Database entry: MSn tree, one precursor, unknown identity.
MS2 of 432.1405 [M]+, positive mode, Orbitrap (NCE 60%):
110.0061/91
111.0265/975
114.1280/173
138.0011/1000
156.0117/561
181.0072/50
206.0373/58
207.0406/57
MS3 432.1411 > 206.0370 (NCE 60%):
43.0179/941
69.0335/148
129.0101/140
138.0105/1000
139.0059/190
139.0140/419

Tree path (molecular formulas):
C21H26N3O3S2+ -(C12H18O2S)-> C9H8N3OS+
1. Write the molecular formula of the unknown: C21H26N3O3S2+
2. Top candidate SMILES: CCC1CCCCN1C(=O)C[N+]1=C2C=CSC2C(=O)N(CCc2cccs2)C1=O
